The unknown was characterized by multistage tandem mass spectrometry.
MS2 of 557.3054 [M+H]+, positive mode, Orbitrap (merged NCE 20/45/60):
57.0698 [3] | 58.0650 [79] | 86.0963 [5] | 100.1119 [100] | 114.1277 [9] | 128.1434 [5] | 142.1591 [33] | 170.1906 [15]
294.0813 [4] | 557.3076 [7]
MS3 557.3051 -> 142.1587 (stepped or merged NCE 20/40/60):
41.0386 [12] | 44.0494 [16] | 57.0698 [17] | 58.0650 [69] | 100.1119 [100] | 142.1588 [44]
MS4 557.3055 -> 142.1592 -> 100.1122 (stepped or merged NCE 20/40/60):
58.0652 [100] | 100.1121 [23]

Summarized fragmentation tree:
C31H45N2O5S+ -(C22H25NO5S)-> C9H20N+ -(C3H6)-> C6H14N+
Question: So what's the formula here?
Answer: C31H44N2O5S
Question: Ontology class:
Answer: Organic oxygen compounds > Organooxygen compounds > Carbonyl compounds
Question: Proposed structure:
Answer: CCCCc1oc2ccc(NS(C)(=O)=O)cc2c1C(=O)c1ccc(OCCCN(CCCC)CCCC)cc1
Question: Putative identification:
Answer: Dronedarone
